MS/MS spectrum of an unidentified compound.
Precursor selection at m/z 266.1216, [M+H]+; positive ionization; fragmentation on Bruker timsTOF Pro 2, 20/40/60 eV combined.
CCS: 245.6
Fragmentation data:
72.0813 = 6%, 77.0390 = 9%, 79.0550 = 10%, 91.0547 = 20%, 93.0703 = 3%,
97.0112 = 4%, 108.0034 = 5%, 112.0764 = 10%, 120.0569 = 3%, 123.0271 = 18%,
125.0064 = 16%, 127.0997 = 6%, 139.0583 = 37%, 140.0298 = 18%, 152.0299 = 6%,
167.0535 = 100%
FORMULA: C14H19NO2S
SMILES: CSc1ccc(OC(C)C(=O)NC2CC2C)cc1
NAME: N-(2-methylcyclopropyl)-2-[4-(methylsulfanyl)phenoxy]propanamide
